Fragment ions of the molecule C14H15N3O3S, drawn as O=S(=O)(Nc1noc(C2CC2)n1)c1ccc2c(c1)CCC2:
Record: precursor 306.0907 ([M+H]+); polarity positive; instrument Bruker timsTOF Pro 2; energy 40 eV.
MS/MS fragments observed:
tall (above 30% of base peak): 115.0550	117.0707 | medium (5-30%): 91.0547	145.0767	146.0726	174.1032 | short (below 5%): 69.0339	132.0813	172.0871
